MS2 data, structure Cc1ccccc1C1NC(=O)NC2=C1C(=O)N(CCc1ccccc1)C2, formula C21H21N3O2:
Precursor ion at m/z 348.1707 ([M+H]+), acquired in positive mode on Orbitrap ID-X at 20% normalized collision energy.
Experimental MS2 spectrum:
TALL [over 30%]:
239.1057	256.1081	348.1698
MEDIUM [5 to 30%]:
96.0804	105.0695	196.0632	205.1445	305.1649
